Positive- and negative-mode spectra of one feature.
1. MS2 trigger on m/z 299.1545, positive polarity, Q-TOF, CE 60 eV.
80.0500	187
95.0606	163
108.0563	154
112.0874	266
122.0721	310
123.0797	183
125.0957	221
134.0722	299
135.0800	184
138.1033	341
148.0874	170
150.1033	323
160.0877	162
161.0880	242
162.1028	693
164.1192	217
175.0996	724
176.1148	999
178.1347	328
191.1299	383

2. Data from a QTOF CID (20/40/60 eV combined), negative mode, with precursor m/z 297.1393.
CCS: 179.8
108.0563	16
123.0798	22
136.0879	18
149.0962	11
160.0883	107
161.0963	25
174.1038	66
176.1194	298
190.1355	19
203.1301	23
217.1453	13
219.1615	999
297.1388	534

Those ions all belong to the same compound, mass 298.1472 from 299.1545 as [M+H]+; 298.1466 from 297.1393 as [M-H]-.
FORMULA: C13H22N4O2S
FRAGMENTS: from the [M-H]- precursor, 219.1615 C12H19N4-; 176.1194 C10H14N3-; 174.1038 C10H12N3-; 160.0883 C9H10N3-
SMILES: CC(C)c1n[nH]c(C2CN(S(C)(=O)=O)CC2C2CC2)n1
